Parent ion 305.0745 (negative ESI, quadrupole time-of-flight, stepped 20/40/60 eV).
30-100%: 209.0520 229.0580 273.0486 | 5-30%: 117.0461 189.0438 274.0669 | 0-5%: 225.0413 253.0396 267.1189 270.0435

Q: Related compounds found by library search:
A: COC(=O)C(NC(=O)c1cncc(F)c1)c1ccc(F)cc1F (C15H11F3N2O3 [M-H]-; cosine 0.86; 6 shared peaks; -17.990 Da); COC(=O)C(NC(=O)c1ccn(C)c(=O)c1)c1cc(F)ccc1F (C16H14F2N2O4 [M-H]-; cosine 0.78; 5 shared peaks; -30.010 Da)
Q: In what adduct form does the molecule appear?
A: [M-H]-
Q: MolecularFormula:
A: C15H12F2N2O3
Q: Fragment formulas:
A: 273.0486 C14H7F2N2O2-; 270.0435 C14H7FN2O3-; 253.0396 C14H6FN2O2-; 229.0580 C13H7F2N2-; 209.0520 C13H6FN2-; 117.0461 C7H5N2-
Q: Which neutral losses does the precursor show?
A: CH4O (methanol) to 273.0486
Q: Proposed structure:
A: COC(=O)C(NC(=O)c1ccncc1)c1cc(F)ccc1F
